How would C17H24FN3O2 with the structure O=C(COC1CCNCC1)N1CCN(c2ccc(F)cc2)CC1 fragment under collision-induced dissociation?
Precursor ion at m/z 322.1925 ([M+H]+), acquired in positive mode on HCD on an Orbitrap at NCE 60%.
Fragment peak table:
S (> 30 %): 84.0803 [C5H10N+],55.0539 [C4H7+],56.0492 [C3H6N+]
M (5–30 %): 42.0337 [C2H4N+],67.0538 [C5H7+],181.1132 [C10H14FN2+],138.0709 [C8H9FN+],196.0764
